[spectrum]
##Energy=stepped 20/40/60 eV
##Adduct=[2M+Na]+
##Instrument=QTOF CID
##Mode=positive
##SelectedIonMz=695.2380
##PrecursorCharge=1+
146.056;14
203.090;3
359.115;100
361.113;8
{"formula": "C15H20N4O3S", "rdbe": "8", "groups": "methoxy, sulfonamide, benzene ring, pyrrolidine", "smiles": "COC1CC(c2nncn2C)N(S(=O)(=O)Cc2ccccc2)C1"}
